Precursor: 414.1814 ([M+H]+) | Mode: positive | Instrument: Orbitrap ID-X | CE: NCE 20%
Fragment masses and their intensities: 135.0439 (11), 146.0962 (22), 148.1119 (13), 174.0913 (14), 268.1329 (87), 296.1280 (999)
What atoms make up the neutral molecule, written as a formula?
C25H23N3O3
Assigned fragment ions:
296.1280 C18H18NO3+, 268.1329 C17H18NO2+
Can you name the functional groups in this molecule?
amide, nitrile, benzene ring
Which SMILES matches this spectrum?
CCc1cccc(C)c1NC(=O)COc1ccccc1C(=O)Nc1ccc(C#N)cc1
